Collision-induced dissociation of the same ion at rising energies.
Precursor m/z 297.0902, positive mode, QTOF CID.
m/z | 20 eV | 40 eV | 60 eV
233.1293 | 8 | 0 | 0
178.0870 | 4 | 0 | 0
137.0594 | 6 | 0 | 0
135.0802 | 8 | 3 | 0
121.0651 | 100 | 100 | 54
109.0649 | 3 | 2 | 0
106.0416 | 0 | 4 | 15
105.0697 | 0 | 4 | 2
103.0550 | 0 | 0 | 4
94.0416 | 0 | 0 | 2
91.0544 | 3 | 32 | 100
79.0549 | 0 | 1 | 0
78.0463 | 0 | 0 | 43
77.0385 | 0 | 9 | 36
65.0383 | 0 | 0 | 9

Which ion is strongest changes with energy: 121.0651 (C8H9O+) at the low end, 91.0544 (C7H7+) at the high end.
- So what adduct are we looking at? [M+H]+
- Main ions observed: 121.0651 C8H9O+, 106.0416 C7H6O+, 91.0544 C7H7+, 78.0463 C6H6+, 77.0385 C6H5+
- Formula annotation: C13H16N2O4S
- Predicted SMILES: CCc1noc(CS(=O)(=O)Cc2cccc(OC)c2)n1
- Which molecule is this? 3-ethyl-5-{[(3-methoxyphenyl)methanesulfonyl]methyl}-1,2,4-oxadiazole
